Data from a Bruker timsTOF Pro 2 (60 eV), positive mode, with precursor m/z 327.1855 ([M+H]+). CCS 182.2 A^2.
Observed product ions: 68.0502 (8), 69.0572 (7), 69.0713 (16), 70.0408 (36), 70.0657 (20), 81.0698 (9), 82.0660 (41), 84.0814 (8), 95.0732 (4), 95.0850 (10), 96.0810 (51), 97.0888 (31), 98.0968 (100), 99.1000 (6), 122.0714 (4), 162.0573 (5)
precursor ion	C15H27N4O2S+
fragments	98.0968 C6H12N+; 97.0888 C6H11N+; 96.0810 C6H10N+; 82.0660 C5H8N+; 70.0408 C2H4N3+
formula	C15H26N4O2S
smiles	C1CCCC1CCS(=O)(=O)N1CCCC(Cn2cncn2)C1
